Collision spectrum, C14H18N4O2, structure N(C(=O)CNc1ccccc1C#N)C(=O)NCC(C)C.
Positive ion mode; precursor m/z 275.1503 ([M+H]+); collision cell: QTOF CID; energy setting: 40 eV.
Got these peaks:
pico m/z 131.0608, int. 1.00 <C8H7N2+>; pico m/z 104.0497, int. 0.14 <C7H6N+>; pico m/z 101.0348, int. 0.06 <C3H5N2O2+>
Ion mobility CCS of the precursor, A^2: 162.1
